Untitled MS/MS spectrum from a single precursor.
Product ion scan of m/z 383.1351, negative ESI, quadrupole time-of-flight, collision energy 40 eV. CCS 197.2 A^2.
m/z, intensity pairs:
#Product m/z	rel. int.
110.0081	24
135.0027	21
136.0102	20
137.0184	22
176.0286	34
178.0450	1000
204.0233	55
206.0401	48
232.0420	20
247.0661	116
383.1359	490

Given [M-H]-, one obtains M = 383.1351 + 1.0073 = 384.1424 Da.
Taking C20H21FN4OS from the 119 candidates at 10 ppm (+1.0 ppm error, RDBE 12).
Key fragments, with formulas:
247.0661 C11H11N4OS-, loss of C9H9F
206.0401 C9H8N3OS-, loss of C11H12FN
204.0233 C9H6N3OS-, loss of C11H14FN
176.0286 C8H6N3S-, loss of C12H14FNO
Likely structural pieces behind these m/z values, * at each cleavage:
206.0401 *C(=O)c1sc2nc(C)nc(N)c2c1C
204.0233 *C(=O)c1sc2nc(C)nc(N)c2c1C
176.0286 *c1sc2nc(C)nc(N)c2c1C
The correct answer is 6-[3-(3-fluorophenyl)-3-methylpyrrolidine-1-carbonyl]-2,5-dimethylthieno[2,3-d]pyrimidin-4-amine, C20H21FN4OS, SMILES C(=O)(c1sc2nc(C)nc(N)c2c1C)N1CCC(C)(c2cccc(F)c2)C1.
